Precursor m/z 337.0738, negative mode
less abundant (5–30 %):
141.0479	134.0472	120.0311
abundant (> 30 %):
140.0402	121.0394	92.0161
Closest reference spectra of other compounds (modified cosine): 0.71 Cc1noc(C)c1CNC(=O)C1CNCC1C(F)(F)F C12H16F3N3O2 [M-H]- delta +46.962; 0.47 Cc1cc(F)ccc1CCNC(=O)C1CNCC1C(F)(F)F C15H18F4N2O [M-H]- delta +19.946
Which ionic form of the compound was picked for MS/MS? [M-H]-
Q: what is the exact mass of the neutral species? 338.0809
Possible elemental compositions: C14H15ClF4N2O (+0.5 ppm), C14H21Cl2FN2S (+7.2 ppm), C12H23Cl2F2O2P (+8.9 ppm); 104 CHNOPSFCl formulas within 10 ppm
Which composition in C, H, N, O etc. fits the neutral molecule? C14H15ClF4N2O
Structure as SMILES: c1(F)ccc(CCNC(=O)C2CNCC2C(F)(F)F)c(Cl)c1
Instrument: Bruker timsTOF Pro 2
Collision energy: 40 eV
Collision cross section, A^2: 169.7
